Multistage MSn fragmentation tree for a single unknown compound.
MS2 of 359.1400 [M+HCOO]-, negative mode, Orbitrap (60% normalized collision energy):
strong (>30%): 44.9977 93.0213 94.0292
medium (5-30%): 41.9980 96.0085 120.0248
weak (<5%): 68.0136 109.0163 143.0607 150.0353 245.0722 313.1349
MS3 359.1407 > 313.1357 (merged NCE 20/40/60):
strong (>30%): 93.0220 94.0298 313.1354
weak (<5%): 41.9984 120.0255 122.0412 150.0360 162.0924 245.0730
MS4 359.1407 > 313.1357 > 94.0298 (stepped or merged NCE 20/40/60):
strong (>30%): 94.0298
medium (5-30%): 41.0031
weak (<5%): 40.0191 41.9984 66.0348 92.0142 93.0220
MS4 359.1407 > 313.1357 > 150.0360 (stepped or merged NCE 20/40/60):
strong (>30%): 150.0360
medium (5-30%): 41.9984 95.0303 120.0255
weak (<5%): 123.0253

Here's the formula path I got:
C19H20FN2O4- -(CH2O2)-> C18H18FN2O2- -(C13H14FNO)-> C5H4NO-
C19H20FN2O4- -(CH2O2)-> C18H18FN2O2- -(C10H13NO)-> C8H5FNO-
Q: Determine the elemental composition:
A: C18H19FN2O2
Q: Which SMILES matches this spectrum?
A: O=C(NCc1ccc(F)cc1)c1ccnc(OC2CCCC2)c1
